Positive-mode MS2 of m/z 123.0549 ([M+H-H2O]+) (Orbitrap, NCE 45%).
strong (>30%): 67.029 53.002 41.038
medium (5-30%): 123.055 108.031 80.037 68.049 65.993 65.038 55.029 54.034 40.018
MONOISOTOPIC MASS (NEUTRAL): 140.0586. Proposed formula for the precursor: C6H7N2O+. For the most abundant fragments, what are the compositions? 108.031 C5H4N2O+, 80.037 C4H4N2+, 67.029 C3H3N2+. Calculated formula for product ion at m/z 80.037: C4H4N2+. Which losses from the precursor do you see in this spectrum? CH3 (a methyl radical) to 108.031. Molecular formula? C6H8N2O2. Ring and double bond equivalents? 4. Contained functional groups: carboxylic acid; pyrazole. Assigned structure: CCc1cc(C(=O)O)n[nH]1.
